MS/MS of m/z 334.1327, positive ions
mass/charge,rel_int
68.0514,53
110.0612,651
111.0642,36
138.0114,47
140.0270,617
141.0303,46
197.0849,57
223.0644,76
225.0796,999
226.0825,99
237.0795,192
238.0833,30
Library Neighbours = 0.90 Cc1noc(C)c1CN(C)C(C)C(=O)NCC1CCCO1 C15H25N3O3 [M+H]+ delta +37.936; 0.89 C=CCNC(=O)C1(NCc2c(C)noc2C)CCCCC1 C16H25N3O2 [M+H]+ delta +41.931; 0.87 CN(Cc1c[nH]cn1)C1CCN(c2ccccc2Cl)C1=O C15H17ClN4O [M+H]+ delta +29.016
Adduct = [M+H]+
Candidate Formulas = C12H23ClF3N3S (+0.3 ppm), C17H20ClN3O2 (+3.1 ppm), C10H23NO11 (-5.1 ppm); 57 CHNOPSFCl formulas within 10 ppm
Formula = C17H20ClN3O2
Fragments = 237.0795 C12H14ClN2O+, 225.0796 C11H14ClN2O+, 223.0644 C11H12ClN2O+, 140.0270 C7H7ClN+, 110.0612 C6H8NO+
Name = 1-(2-chlorophenyl)-3-{[(3,5-dimethyl-1,2-oxazol-4-yl)methyl](methyl)amino}pyrrolidin-2-one
Smiles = C(c1c(C)noc1C)N(C)C1CCN(c2ccccc2Cl)C1=O
Instrument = Bruker timsTOF Pro 2
Collision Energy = stepped 20/40/60 eV
Ccs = 178.8
